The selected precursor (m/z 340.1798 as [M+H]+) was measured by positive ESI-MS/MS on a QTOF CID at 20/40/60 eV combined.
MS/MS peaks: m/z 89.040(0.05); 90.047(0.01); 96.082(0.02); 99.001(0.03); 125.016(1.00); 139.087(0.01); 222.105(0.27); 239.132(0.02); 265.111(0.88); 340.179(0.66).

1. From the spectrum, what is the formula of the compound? C17H26ClN3O2
2. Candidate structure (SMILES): CC(CO)NC(=O)NCC1CCN(Cc2ccccc2Cl)CC1
3. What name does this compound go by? 1-({1-[(2-chlorophenyl)methyl]piperidin-4-yl}methyl)-3-(1-hydroxypropan-2-yl)urea
